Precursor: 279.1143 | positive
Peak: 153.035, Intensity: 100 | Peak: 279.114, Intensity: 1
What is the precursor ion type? [M+H]+. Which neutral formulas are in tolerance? C14H15FN2O3 (+1.3 ppm), C17H14N2O2 (+5.4 ppm), C12H15ClN6 (+8.5 ppm); 29 CHNOPSFCl formulas within 10 ppm. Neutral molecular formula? C14H15FN2O3. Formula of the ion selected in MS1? C14H16FN2O3+. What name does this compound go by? 2-fluoro-4-methoxy-N-methyl-N-[(5-methyl-1,2-oxazol-3-yl)methyl]benzamide. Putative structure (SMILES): COc1ccc(C(=O)N(C)Cc2cc(C)on2)c(F)c1. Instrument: Bruker timsTOF Pro 2. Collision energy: 20 eV. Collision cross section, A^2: 158.1.
